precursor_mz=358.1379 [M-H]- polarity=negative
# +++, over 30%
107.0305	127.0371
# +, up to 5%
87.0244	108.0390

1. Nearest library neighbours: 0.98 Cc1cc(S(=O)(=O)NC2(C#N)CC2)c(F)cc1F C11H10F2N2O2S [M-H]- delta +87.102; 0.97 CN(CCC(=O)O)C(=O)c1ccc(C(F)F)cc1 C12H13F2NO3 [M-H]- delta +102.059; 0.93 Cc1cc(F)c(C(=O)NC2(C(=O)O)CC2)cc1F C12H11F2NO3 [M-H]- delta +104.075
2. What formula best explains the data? C19H19F2N3O2
3. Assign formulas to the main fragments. 127.0371 C7H5F2-, 107.0305 C7H4F-, 87.0244 C7H3-
4. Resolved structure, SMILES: Cc1cc(C(=O)NCC2CC(=O)N(C)C2c2ccncc2)c(F)cc1F
5. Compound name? 2,4-difluoro-5-methyl-N-{[(2R,3S)-1-methyl-5-oxo-2-(pyridin-4-yl)pyrrolidin-3-yl]methyl}benzamide
6. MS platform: Bruker timsTOF Pro 2
7. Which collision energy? 40 eV
8. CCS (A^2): 185.9
